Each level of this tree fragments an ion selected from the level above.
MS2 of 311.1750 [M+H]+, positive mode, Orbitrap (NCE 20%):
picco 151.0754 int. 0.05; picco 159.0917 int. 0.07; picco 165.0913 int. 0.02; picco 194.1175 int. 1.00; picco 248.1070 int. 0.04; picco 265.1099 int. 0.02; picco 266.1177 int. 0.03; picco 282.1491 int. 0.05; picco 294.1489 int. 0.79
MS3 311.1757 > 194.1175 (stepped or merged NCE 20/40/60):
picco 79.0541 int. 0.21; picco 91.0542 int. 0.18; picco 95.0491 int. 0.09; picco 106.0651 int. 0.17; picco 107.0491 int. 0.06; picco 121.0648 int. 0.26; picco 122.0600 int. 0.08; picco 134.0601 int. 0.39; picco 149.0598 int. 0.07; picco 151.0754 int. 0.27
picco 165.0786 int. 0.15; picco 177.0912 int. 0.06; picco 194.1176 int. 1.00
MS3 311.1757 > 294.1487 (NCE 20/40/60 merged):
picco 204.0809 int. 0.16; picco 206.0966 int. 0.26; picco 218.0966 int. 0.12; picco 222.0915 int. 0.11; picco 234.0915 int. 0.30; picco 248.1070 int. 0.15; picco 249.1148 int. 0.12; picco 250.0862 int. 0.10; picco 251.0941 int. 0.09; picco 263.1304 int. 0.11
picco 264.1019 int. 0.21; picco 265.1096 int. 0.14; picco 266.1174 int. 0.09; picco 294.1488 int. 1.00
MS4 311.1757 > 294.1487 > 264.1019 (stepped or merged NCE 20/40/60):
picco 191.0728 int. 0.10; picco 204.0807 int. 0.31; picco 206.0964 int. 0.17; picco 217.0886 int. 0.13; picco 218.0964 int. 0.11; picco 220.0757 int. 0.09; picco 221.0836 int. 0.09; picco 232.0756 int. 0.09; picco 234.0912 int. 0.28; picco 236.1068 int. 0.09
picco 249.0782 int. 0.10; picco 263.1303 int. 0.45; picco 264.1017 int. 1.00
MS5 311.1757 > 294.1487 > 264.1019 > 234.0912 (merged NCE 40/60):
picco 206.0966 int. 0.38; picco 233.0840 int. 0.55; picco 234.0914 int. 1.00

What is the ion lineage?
C19H23N2O2+ -(C8H7N)-> C11H16NO2+
C19H23N2O2+ -(H3N)-> C19H20NO2+ -(C2H6)-> C17H14NO2+ -(CH2O)-> C16H12NO+
- Chemical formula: C19H22N2O2
- Structure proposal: CCOc1ccc(C(CN)c2c[nH]c3ccccc23)cc1OC
